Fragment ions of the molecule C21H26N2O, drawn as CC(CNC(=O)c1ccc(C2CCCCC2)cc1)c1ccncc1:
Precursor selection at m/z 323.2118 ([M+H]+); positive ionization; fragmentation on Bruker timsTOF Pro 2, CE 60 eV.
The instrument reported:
- S, above 30% of base peak: 120.0813 [C8H10N+]
- M, 5-30%: 104.0504 [C7H6N+] / 105.0575 [C7H7N+] / 118.0657 [C8H8N+]
- W, below 5%: 77.0388 [C6H5+] / 79.0419 [C5H5N+] / 80.0496 [C5H6N+] / 91.0546 [C7H7+] / 92.0498 [C6H6N+] / 93.0573 [C6H7N+] / 93.0702 / 119.0731 [C8H9N+]
